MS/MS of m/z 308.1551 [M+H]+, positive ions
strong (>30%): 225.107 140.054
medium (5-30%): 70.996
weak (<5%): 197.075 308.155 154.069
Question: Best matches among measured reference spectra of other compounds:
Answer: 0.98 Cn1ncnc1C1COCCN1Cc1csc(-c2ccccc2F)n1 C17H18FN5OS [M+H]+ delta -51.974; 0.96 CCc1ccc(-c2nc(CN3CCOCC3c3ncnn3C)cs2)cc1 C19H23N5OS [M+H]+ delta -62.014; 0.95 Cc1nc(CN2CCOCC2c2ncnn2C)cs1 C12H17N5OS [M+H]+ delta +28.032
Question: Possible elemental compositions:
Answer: C15H27Cl2NO (+2.8 ppm), C14H21N5OS (+3.7 ppm), C13H20F3N3O2 (-9.6 ppm); 24 CHNOPSFCl formulas within 10 ppm
Question: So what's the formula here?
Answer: C14H21N5OS
Question: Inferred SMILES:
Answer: CC(C)c1nc(CN2CCOCC2c2ncnn2C)cs1
Question: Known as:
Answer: 3-(1-methyl-1H-1,2,4-triazol-5-yl)-4-{[2-(propan-2-yl)-1,3-thiazol-4-yl]methyl}morpholine
Question: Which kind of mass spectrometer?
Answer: Bruker timsTOF Pro 2
Question: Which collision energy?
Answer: 20/40/60 eV combined
Question: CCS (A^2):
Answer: 167.1
